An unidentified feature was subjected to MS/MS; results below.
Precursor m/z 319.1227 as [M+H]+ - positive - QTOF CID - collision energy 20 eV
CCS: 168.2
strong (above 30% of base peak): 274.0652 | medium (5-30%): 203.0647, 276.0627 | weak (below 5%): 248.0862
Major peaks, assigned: 274.0652 C13H12N3O2S+, 248.0862 C12H14N3OS+, 203.0647 C11H11N2S+. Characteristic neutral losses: C2H7N (dimethylamine or ethylamine) to 274.0652. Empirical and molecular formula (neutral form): C15H18N4O2S. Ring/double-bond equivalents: 9. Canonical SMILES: CCNC(=O)NC(=O)CNc1cccc(-c2nc(C)cs2)c1.
